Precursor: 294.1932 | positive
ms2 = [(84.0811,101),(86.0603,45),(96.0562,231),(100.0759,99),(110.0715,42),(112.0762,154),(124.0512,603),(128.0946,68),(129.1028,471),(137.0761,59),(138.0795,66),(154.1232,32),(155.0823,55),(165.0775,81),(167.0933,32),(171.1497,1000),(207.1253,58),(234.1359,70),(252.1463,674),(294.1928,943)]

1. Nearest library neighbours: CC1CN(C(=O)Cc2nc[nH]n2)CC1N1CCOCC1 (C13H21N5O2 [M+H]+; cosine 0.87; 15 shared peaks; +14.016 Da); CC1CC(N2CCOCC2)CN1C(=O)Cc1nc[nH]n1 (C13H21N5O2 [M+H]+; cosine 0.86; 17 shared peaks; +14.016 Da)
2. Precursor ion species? [M+H]+
3. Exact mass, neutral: 293.1852
4. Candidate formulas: C11H24FN5O3 (-1.3 ppm), C14H23N5O2 (+2.6 ppm), C13H28ClN3O2 (-3.7 ppm), C9H24ClN9 (+5.5 ppm); 9 CHNOPSFCl formulas within 10 ppm
5. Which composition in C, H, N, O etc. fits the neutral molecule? C14H23N5O2
6. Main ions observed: 252.1463 C11H18N5O2+; 171.1497 C9H19N2O+; 129.1028 C6H13N2O+; 124.0512 C5H6N3O+; 112.0762 C6H10NO+; 100.0759 C5H10NO+; 96.0562 C4H6N3+; 84.0811 C5H10N+
7. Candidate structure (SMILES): Cc1n[nH]c(CC(=O)N2CC(N3CCOCC3)CC2C)n1
8. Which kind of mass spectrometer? Bruker timsTOF Pro 2
9. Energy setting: 20/40/60 eV combined
10. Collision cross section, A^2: 165.7
